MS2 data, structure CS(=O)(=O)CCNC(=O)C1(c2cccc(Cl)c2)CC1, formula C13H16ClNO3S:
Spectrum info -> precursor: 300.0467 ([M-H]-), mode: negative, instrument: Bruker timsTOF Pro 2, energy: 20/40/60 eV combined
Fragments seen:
- 63.9629 : 36% O2S-
- 77.9774 : 2%
- 77.9791 : 2% CH2O2S-
- 78.9867 : 100% CH3O2S-
- 93.0020 : 45% C2H5O2S-
- 194.0366 : 5% C10H9ClNO-
- 300.0466 : 48% C13H15ClNO3S-
Ion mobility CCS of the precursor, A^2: 167.8
